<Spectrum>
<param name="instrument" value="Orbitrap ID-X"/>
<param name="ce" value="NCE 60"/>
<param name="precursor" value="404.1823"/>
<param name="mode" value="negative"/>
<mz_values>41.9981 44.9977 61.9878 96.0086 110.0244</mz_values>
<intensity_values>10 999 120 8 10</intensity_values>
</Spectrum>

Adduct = [M+HCOO]-
Candidate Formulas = C17H27F2N3OS (-0.5 ppm), C19H25N3O4 (-1.1 ppm), C19H31ClFNS (-2.4 ppm), C14H25F4N3O3 (+2.5 ppm); 25 CHNOPSFCl formulas within 5 ppm
Formula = C19H25N3O4
Precursor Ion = C20H26N3O6-
Smiles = CC(=O)NC1CCC(NC(=O)CN2C(=O)C3C4C=CC(C4)C3C2=O)CC1
